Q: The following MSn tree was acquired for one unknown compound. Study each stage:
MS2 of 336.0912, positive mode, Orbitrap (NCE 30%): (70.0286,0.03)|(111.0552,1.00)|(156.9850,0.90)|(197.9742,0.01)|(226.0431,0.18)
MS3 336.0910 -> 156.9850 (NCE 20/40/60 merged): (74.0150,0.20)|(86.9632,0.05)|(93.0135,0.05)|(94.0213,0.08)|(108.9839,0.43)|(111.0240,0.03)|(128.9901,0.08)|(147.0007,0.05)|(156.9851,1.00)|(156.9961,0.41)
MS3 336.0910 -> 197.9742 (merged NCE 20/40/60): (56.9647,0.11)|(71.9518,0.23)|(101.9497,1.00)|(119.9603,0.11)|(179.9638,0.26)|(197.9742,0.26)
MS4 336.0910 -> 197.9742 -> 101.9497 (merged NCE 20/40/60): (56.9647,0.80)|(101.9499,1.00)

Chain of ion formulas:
C16H16ClFN3O2+ -(C9H13N3O)-> C7H3ClFO+
Which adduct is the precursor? [M+H]+. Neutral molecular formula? C16H15ClFN3O2. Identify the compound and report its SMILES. N1(C(=O)c2c(F)cccc2Cl)CCC(Oc2ccnc(C)n2)C1.
